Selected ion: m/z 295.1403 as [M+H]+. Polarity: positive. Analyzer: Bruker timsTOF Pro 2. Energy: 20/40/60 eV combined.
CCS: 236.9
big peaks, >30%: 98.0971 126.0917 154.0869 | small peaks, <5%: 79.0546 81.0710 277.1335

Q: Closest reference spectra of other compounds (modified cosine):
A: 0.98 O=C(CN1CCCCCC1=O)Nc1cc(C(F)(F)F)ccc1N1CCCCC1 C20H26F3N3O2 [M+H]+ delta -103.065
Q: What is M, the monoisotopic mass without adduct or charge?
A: 294.1328
Q: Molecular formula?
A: C13H18N4O4
Q: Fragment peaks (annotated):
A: 154.0869 C8H12NO2+; 126.0917 C7H12NO+; 98.0971 C6H12N+
Q: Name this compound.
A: 2-{3-[2-(2-oxoazepan-1-yl)acetamido]-1H-pyrazol-1-yl}acetic acid
Q: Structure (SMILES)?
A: O=C(O)Cn1ccc(NC(=O)CN2CCCCCC2=O)n1
